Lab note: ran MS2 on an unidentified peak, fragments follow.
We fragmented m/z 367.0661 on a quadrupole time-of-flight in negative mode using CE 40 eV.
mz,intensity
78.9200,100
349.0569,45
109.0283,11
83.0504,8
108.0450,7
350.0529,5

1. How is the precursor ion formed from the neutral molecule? [M-H]-
2. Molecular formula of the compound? C16H21BrN2O3
3. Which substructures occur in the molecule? carboxylic acid; amide; aniline nitrogen; benzene ring; pyrrolidine; aryl bromide
4. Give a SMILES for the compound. CC(C)(CC(=O)NC1CCN(c2ccccc2Br)C1)C(=O)O
